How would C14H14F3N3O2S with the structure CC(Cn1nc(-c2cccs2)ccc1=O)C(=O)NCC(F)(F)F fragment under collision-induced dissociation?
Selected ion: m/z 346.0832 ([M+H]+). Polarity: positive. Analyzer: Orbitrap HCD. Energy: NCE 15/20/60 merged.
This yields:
41.0384 = 6%, 69.0332 = 45%, 179.0273 = 8%, 247.0533 = 100%, 346.0827 = 11%
